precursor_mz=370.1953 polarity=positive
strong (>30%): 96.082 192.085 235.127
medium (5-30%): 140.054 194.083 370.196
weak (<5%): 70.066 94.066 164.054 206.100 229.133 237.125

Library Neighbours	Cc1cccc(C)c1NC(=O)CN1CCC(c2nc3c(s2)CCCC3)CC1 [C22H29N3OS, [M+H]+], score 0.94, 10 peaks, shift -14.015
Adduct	[M+H]+
Formula	C21H27N3OS
Fragments	235.127 C13H19N2S+, 206.100 C12H16NS+, 192.085 C11H14NS+, 140.054 C7H10NS+, 96.082 C6H10N+
Smiles	Cc1ccccc1NC(=O)CN1CCC(c2nc3c(s2)CCCC3)CC1
Name	N-(2-methylphenyl)-2-[4-(4,5,6,7-tetrahydro-1,3-benzothiazol-2-yl)piperidin-1-yl]acetamide
Instrument	Bruker timsTOF Pro 2
Collision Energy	40 eV
Ccs	192.4
